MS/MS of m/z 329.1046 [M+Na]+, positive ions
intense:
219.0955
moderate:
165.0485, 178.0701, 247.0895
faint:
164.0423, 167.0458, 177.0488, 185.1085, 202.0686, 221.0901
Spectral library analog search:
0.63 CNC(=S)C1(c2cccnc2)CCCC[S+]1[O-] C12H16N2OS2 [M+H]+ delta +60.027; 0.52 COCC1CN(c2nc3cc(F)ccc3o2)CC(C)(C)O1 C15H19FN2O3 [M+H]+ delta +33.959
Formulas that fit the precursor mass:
C14H18N4O2S (+1.1 ppm), C10H21ClF2N2O4 (-1.3 ppm), C9H19ClN8S (+3.9 ppm), C12H23N2O3PS (-4.3 ppm), C13H23Cl2F3 (+8.1 ppm); 43 CHNOPSFCl formulas within 10 ppm
Proposed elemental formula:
C14H18N4O2S
Annotated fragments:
247.0895 C13H15N2OS+; 219.0955 C12H15N2S+; 165.0485 C8H9N2S+
Deduced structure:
Cc1cc(C)c(C#N)c(SC(C(=O)NC(N)=O)C(C)C)n1
Known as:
{2-[(3-cyano-4,6-dimethylpyridin-2-yl)sulfanyl]-3-methylbutanoyl}urea
MS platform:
Bruker timsTOF Pro 2
Energy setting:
40 eV
CCS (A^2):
178.5
